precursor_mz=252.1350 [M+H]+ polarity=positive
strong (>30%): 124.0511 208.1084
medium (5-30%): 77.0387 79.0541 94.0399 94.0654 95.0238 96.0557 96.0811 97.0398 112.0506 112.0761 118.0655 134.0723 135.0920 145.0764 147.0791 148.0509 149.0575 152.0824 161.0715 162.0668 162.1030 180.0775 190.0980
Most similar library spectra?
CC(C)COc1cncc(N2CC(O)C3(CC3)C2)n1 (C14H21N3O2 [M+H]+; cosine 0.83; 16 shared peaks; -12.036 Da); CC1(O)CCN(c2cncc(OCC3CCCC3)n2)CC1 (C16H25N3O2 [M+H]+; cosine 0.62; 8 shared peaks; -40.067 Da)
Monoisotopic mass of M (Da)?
251.1270
Formula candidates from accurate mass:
C12H17N3O3 (+2.9 ppm), C10H22NO4P (-3.7 ppm), C11H22ClNO3 (-4.4 ppm), C7H18ClN7O (+6.3 ppm), C10H14FN7 (-7.0 ppm); 9 CHNOPSFCl formulas within 10 ppm
Which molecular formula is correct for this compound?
C12H17N3O3
Fragmentation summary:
208.1084 C10H14N3O2+; 190.0980 C10H12N3O+; 180.0775 C8H10N3O2+; 145.0764 C9H9N2+; 124.0511 C5H6N3O+; 96.0811 C6H10N+; 96.0557 C4H6N3+; 94.0654 C6H8N+
Unsaturation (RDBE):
6
Anyone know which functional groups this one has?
alcohol; pyrrolidine
Inferred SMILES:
OCCOc1cncc(N2CC(O)C3(CC3)C2)n1
Instrument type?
Bruker timsTOF Pro 2
Energy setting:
40 eV
Collision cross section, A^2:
161.1
